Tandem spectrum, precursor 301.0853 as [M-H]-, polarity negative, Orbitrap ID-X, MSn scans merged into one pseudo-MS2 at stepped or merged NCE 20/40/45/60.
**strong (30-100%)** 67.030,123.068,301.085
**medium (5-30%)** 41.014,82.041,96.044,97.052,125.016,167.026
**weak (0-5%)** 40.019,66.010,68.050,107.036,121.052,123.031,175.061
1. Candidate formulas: C8H12ClFN10 (+2.3 ppm), C15H15ClN4O (-2.9 ppm), C11H21F2O3PS (+2.9 ppm), C18H16F2S (-5.0 ppm); 31 CHNOPSFCl formulas within 5 ppm
2. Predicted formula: C15H15ClN4O
3. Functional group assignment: benzene ring; furan; aryl chloride
4. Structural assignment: Cc1nc(NCc2ccc(-c3cccc(Cl)c3C)o2)n[nH]1
